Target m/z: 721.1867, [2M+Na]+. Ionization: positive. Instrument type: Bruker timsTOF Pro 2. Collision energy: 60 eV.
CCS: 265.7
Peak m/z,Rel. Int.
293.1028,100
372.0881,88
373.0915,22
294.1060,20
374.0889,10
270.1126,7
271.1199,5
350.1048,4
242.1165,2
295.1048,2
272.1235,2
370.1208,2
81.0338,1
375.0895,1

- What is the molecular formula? C17H19NO5S
- Annotate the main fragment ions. 372.0881 C17H19NNaO5S+; 270.1126 C16H16NO3+
- Putative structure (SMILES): CC1(C)Cc2cccc(NC(=O)c3ccc(CS(C)(=O)=O)o3)c2O1
